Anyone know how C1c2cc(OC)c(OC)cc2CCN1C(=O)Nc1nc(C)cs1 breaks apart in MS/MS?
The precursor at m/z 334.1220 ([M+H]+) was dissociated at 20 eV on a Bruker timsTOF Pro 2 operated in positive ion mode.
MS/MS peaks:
141.0121 | 35% C5H5N2OS+; 162.0911 | 2% C10H12NO+; 165.0923 | 5% C10H13O2+; 177.0912 | 4% C11H13O2+; 189.0790 | 2% C11H11NO2+; 194.1179 | 100% C11H16NO2+; 205.0731 | 3% C11H11NO3+; 220.0976 | 64% C12H14NO3+; 334.1223 | 66% C16H20N3O3S+
Ion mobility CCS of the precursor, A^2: 251.9
